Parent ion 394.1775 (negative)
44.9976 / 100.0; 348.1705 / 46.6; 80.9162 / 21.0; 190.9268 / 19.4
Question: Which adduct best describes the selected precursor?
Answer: [M+HCOO]-
Question: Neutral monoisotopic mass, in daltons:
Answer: 349.1790
Question: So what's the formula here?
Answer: C21H23N3O2
Question: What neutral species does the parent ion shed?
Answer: CH2O2 (formic acid from the adduct) to 348.1705
Question: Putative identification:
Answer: 1-ETHYL-4-(4-METHOXYPHENYL)-N-[1-(PYRIDIN-3-YL)ETHYL]-1H-PYRROLE-2-CARBOXAMIDE
Question: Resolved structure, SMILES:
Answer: CCn1cc(-c2ccc(OC)cc2)cc1C(=O)NC(C)c1cccnc1
Question: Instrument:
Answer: Orbitrap ID-X
Question: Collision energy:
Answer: NCE 20
